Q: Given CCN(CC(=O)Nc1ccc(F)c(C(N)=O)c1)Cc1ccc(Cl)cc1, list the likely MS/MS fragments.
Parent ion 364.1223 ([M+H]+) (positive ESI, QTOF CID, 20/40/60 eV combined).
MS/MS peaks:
```text
89.0390: 52 (C7H5+)
99.0000: 29
125.0157: 999 (C7H6Cl+)
182.0735: 91 (C10H13ClN+)
238.0990: 37
364.1227: 155 (C18H20ClFN3O2+)
```
CCS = 183.8
